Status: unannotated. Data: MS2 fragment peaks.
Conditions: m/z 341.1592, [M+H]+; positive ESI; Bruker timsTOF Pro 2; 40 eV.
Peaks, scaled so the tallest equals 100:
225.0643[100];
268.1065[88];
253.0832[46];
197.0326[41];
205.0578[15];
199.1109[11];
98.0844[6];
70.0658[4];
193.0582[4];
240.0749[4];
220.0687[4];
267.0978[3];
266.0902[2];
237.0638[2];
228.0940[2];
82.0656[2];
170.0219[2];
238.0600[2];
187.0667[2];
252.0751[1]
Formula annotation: C16H19F3N4O. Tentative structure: CCNC(=O)CN1CCN(c2ccc(C(F)(F)F)c(C#N)c2)CC1.
